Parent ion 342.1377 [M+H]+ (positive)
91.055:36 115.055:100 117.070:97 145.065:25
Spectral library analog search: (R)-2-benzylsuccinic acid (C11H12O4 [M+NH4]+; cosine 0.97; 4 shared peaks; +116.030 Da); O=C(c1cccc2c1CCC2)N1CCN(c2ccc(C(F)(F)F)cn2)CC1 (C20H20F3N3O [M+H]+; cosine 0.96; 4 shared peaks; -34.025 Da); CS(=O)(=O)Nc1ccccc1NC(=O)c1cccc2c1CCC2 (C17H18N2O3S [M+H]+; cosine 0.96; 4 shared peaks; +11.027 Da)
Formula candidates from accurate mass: C17H19N5OS (-1.8 ppm), C19H20ClN3O (+2.7 ppm), C14H25F2NO2S2 (+2.8 ppm), C9H18ClF2N9O (+3.9 ppm), C16H20FNO6 (+8.7 ppm); 53 CHNOPSFCl formulas within 10 ppm
Which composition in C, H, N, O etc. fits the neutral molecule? C19H20ClN3O
What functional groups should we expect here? amide; benzene ring; pyridine; piperazine; aryl chloride
Proposed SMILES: c12cccc(C(=O)N3CCN(c4ncccc4Cl)CC3)c1CCC2
MS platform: Bruker timsTOF Pro 2
Collision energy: 60 eV
CCS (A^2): 178.0
